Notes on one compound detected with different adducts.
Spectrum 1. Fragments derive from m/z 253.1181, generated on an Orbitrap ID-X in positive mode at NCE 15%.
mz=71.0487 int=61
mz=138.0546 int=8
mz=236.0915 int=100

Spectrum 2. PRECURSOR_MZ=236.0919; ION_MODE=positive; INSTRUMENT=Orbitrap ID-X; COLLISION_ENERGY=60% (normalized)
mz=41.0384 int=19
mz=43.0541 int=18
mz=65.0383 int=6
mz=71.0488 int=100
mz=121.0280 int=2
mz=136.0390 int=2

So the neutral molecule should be 235.0843 from 253.1181 as [M+NH4]+; 235.0846 from 236.0919 as [M+H]+.
1. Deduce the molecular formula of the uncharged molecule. C12H13NO4
2. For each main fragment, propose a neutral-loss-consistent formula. from the [M+H]+ precursor, 71.0488 C4H7O+, 65.0383 C5H5+, 43.0541 C3H7+, 41.0384 C3H5+
3. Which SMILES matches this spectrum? O=C(O)c1cccc(NC(=O)C2CCCO2)c1
